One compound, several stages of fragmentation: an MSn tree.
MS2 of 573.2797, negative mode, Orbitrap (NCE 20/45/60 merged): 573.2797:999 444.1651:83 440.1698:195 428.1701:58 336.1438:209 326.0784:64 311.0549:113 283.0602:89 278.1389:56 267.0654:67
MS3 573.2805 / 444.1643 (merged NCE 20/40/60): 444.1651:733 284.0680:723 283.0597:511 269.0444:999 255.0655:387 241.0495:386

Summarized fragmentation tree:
C30H41N2O9-, minus C7H15NO gives C23H26NO8-
Adduct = [M-H]-
Formula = C30H42N2O9
Class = Benzene and substituted derivatives / Benzophenones
Smiles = CCc1c(O)cc(O)c(C(=O)c2ccc(OCCN3CCOCC3)c(OC)c2)c1CC(=O)N(CCOC)CCOC
